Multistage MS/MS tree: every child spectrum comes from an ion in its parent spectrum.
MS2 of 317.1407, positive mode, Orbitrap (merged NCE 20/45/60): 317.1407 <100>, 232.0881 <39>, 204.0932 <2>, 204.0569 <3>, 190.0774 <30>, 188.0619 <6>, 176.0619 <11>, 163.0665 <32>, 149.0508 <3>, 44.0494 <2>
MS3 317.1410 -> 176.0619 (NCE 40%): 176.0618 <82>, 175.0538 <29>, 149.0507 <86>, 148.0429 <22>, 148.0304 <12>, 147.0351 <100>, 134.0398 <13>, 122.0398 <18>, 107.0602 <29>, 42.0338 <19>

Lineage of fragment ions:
C16H18FN4O2+ -(C7H11NO2)-> C9H7FN3+
Question: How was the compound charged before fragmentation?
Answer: [M+H]+
Question: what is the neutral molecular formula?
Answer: C16H17FN4O2
Question: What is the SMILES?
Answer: O=C(NC1CC1)C1CN(c2ncnc3ccc(F)cc23)CCO1
